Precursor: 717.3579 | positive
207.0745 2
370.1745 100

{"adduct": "[2M+Na]+", "neutral_mass": "347.1845", "formula": "C18H25N3O4", "fragments": "370.1745 C18H25N3NaO4+", "smiles": "COC(=O)N1CCC(NC(=O)N2CCc3ccc(OC)cc3C2)CC1", "instrument": "Bruker timsTOF Pro 2", "collision_energy": "40 eV", "ccs": "253.2"}
